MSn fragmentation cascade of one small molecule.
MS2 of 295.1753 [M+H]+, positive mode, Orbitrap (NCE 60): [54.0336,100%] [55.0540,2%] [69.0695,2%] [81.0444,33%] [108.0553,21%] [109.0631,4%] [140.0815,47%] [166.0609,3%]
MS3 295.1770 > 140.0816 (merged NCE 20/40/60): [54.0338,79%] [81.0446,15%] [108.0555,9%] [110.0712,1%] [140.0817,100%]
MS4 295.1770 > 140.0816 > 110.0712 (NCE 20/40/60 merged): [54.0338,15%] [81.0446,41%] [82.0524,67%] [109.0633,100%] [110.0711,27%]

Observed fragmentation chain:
C14H23N4O3+ -(C8H13NO2)-> C6H10N3O+ -(CH2O)-> C5H8N3+
Formula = C14H22N4O3
Smiles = COCc1cc(NC(=O)NC2CCOC(C)(C)C2)ncn1
